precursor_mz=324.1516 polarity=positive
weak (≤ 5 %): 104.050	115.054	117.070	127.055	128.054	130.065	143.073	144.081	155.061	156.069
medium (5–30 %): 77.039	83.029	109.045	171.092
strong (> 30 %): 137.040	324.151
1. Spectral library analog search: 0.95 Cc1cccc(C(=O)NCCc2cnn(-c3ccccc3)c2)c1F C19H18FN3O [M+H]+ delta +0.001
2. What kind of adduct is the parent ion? [M+H]+
3. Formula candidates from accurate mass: C18H23ClFNO (-2.8 ppm), C19H18FN3O (+2.9 ppm), C8H20F3N5O5 (+8.3 ppm); 36 CHNOPSFCl formulas within 10 ppm
4. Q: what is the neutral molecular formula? C19H18FN3O
5. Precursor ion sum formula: C19H19FN3O+
6. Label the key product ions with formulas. 137.040 C8H6FO+, 109.045 C7H6F+, 104.050 C7H6N+, 77.039 C6H5+
7. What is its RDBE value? 12
8. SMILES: c1cc(C)cc(F)c1C(=O)NCCc1cnn(-c2ccccc2)c1
9. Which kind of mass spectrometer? Bruker timsTOF Pro 2
10. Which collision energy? 20/40/60 eV combined
11. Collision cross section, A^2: 176.9
